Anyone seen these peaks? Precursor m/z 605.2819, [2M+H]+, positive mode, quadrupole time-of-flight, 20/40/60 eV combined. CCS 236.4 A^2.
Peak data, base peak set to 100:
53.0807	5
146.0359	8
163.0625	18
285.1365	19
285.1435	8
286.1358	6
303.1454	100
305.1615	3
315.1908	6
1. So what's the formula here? C15H18N4O3
2. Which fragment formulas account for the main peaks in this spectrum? 303.1454 C15H19N4O3+; 285.1365 C15H17N4O2+; 163.0625 C7H7N4O+
3. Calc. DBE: 9
4. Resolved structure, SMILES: CC1(NC(=O)c2cnn3cccnc23)CCCCC1C(=O)O
5. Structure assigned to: 2-methyl-2-{pyrazolo[1,5-a]pyrimidine-3-amido}cyclohexane-1-carboxylic acid
